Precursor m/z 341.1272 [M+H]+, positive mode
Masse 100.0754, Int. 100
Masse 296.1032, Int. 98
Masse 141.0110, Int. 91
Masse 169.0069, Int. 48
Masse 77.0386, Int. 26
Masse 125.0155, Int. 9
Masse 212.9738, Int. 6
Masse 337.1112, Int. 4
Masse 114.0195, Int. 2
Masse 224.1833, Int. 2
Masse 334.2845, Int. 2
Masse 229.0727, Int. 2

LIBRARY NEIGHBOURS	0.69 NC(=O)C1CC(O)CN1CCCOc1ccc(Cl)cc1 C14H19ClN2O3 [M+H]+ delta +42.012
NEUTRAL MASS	340.1190
CANDIDATE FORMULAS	C16H21ClN2O4 (+2.8 ppm), C20H15F3N2 (+3.5 ppm), C18H12N8 (+4.2 ppm), C9H18ClFN8O3 (+7.3 ppm); 73 CHNOPSFCl formulas within 10 ppm
FORMULA	C16H21ClN2O4
RDBE	7
SMILES	c1ccc(Cl)c(OCC)c1CC(=O)N1CC(OC)CC1C(N)=O
INSTRUMENT	Bruker timsTOF Pro 2
COLLISION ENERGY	stepped 20/40/60 eV
CCS	249.5
